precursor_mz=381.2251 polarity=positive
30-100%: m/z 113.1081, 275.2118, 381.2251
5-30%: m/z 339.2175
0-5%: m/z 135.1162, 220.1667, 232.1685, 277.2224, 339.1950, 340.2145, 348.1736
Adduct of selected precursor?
[M+Na]+
What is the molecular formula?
C20H30N4O2
Key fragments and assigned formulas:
339.2175 C20H27N4O+; 275.2118 C17H27N2O+; 135.1162 C10H15+; 113.1081 C6H13N2+
Top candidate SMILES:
Cc1nc(CN2CCCN(C(=O)C3C4CC5CC(C4)CC3C5)CC2)no1
MS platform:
Bruker timsTOF Pro 2
Collision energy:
20 eV
CCS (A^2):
194.6
